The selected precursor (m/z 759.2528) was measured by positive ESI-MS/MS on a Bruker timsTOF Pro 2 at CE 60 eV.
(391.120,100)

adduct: [2M+Na]+
formula: C19H20N4O2S
